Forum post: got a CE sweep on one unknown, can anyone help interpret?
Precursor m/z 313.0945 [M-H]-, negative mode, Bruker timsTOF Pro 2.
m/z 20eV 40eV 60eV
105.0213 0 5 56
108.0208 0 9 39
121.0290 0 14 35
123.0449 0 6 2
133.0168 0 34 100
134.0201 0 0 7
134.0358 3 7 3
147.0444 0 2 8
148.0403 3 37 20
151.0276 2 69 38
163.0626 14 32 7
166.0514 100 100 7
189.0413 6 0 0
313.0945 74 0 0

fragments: 166.0514 C8H8NO3-, 163.0626 C7H7N4O-, 148.0403 C8H6NO2-, 121.0290 C7H5O2-, 108.0208 C4H2N3O-, 105.0213 C4HN4-
formula: C15H14N4O4
smiles: COc1ccc(C(=O)NCc2nc(-c3ccco3)n[nH]2)c(O)c1
name: N-{[3-(furan-2-yl)-1H-1,2,4-triazol-5-yl]methyl}-2-hydroxy-4-methoxybenzamide
